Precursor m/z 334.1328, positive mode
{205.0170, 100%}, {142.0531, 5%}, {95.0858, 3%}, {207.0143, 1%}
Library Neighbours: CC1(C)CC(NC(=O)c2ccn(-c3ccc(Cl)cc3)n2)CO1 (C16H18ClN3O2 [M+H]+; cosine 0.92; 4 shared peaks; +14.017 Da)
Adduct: [M+H]+
Formula: C17H20ClN3O2
Smiles: CC(NC(=O)c1ccn(-c2ccc(Cl)cc2)n1)C1CCOCC1
Name: 1-(4-chlorophenyl)-N-[1-(oxan-4-yl)ethyl]-1H-pyrazole-3-carboxamide
Instrument: Bruker timsTOF Pro 2
Collision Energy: 40 eV
